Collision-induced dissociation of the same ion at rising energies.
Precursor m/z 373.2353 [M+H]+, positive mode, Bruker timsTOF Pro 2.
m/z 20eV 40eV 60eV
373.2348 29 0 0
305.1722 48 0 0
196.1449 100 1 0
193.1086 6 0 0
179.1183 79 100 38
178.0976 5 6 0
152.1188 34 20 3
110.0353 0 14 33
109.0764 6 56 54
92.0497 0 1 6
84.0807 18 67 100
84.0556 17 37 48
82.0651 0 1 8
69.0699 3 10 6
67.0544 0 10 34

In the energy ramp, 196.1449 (C10H18N3O+) starts as the base peak and 84.0807 (C5H10N+) ends as it.
fragments	305.1722 C14H21N6O2+, 196.1449 C10H18N3O+, 179.1183 C10H15N2O+, 152.1188 C8H14N3+, 110.0353 C4H4N3O+, 109.0764 C6H9N2+, 84.0807 C5H10N+, 84.0556 C3H6N3+
formula	C19H28N6O2
smiles	CC(C)c1nc(C2(NC(=O)Nc3cnn(C(C)C4CC4)c3)CCCC2)no1
